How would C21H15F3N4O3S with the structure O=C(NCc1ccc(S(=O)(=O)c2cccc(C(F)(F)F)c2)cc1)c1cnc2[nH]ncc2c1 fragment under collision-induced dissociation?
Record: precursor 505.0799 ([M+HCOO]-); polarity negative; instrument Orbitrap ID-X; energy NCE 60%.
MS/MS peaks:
strong (>30%): 118.0406 [C6H4N3-] 208.9882 285.0189
medium (5-30%): 117.0327 [C6H3N3-] 145.0267 459.0689
